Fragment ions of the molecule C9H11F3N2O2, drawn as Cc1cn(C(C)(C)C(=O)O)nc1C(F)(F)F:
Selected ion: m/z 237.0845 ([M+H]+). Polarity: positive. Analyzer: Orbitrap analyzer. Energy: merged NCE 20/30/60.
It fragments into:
0-5% | 45.0334; 81.0443; 87.0439; 171.0730
5-30% | 41.0385; 59.0489; 69.0334; 149.0519; 219.0738; 237.0847
30-100% | 131.0412; 151.0477; 191.0790
